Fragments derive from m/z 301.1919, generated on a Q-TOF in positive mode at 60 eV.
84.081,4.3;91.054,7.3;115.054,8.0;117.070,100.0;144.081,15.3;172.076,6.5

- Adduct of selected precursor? [M+H]+
- Formulas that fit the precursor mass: C13H27F3N2S (-0.3 ppm), C16H29O3P (-2.7 ppm), C18H24N2O2 (+2.8 ppm), C15H28N2O2S (-8.4 ppm); 17 CHNOPSFCl formulas within 10 ppm
- What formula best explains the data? C18H24N2O2
- What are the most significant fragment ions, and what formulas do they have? 172.076 C11H10NO+, 144.081 C10H10N+, 115.054 C9H7+, 84.081 C5H10N+
- Can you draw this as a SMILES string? CCOC1CCN(C(=O)c2cc3c(C)cc(C)cc3[nH]2)CC1
- What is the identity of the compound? 2-(4-ethoxypiperidine-1-carbonyl)-4,6-dimethyl-1H-indole
